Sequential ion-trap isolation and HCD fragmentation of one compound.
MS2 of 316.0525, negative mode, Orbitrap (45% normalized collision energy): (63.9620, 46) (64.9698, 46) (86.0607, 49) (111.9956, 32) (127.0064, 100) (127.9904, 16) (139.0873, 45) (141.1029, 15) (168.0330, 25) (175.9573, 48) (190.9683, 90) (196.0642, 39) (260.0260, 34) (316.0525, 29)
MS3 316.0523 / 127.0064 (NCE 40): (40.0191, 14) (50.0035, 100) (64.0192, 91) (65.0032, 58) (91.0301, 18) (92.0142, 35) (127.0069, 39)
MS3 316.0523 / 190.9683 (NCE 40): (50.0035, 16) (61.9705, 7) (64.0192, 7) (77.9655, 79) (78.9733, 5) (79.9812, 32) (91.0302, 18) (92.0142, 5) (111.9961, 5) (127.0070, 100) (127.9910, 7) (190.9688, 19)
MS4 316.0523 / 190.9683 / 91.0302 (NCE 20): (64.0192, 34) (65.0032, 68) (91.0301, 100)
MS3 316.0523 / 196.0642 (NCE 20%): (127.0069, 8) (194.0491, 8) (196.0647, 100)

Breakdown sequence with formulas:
C12H15ClN3O3S-, minus C7H11NO gives C5H4ClN2O2S-, minus ClHO2S gives C5H3N2-
What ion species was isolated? [M-H]-
What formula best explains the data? C12H16ClN3O3S
Proposed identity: 5-chloro-N-(1-propanoylpyrrolidin-3-yl)pyridine-3-sulfonamide
Predicted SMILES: CCC(=O)N1CCC(NS(=O)(=O)c2cncc(Cl)c2)C1
